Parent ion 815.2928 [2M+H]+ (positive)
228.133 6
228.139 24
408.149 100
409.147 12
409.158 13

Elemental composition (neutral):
C21H21N5O2S
Fragment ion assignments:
408.149 C21H22N5O2S+
Degrees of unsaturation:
14
SMILES:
N#Cc1ccc(CS(=O)(=O)Nc2cccc(-c3nnc4n3CCCCC4)c2)cc1
Assigned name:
1-(4-cyanophenyl)-N-(3-{5H,6H,7H,8H,9H-[1,2,4]triazolo[4,3-a]azepin-3-yl}phenyl)methanesulfonamide
MS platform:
Bruker timsTOF Pro 2
Collision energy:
60 eV
Collision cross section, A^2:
260.1
